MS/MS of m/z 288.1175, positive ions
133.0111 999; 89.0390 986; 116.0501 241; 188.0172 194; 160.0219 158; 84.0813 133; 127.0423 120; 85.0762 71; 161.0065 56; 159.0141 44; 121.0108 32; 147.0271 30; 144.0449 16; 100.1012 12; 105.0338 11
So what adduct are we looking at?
[M+H]+
Candidate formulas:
C15H17N3OS (+3.4 ppm), C10H17F4N3S (+8.0 ppm), C17H18ClNO (+8.8 ppm), C16H18NO2P (+9.4 ppm); 30 CHNOPSFCl formulas within 10 ppm
What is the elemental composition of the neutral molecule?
C15H17N3OS
Give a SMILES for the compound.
CN(C)C1CN(C(=O)c2ncsc2-c2ccccc2)C1
Instrument:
Bruker timsTOF Pro 2
CE:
60 eV
CCS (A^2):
164.2
